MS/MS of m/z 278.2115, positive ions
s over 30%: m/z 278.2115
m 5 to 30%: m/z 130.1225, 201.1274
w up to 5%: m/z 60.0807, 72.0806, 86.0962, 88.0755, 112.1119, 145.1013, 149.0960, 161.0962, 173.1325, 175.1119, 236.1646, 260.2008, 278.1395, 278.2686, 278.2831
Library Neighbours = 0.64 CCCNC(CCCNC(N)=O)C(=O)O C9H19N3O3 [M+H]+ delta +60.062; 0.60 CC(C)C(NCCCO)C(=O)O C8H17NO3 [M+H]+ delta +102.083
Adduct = [M+H]+
Formula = C17H27NO2
Fragments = 201.1274 C14H17O+; 130.1225 C7H16NO+; 86.0962 C5H12N+
Smiles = Cc1ccc(OCC(O)C(C)NC(C)C)c2c1CCC2
Name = Zenidolol
Instrument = Orbitrap ID-X
Collision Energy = NCE 20
